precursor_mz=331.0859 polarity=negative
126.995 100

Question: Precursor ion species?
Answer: [M-H]-
Question: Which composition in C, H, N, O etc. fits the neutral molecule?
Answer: C17H17ClN2O3
Question: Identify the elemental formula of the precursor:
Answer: C17H16ClN2O3-
Question: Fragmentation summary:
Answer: 126.995 C6H4ClO-
Question: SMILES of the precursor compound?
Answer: O=C(O)c1cccnc1CN1CCC(Oc2ccccc2Cl)C1
Question: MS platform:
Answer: Bruker timsTOF Pro 2
Question: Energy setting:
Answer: 40 eV
Question: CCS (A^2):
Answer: 176.1
